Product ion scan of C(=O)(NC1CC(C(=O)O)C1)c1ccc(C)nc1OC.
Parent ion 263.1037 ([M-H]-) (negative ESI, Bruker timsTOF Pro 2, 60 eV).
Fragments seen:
79.043,4 [C5H5N-]|92.051,100 [C6H6N-]|108.045,98 [C6H6NO-]|118.030,8 [C7H4NO-]
Ion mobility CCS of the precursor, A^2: 165.9
